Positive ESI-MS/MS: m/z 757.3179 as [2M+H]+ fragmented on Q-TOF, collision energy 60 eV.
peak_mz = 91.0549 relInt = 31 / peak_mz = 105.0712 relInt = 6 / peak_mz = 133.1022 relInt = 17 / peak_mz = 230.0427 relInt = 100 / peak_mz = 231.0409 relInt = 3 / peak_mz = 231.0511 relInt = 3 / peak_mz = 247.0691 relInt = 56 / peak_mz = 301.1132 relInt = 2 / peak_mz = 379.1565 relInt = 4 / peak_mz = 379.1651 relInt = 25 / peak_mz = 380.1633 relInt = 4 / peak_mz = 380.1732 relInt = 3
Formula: C20H21F3N2O2. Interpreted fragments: 247.0691 C10H10F3N2O2+; 230.0427 C10H7F3NO2+. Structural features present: amide, benzene ring, trifluoromethyl. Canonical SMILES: c1c(C(=O)NCC(C)(C)c2ccccc2)cc(NC(C)=O)cc1C(F)(F)F.
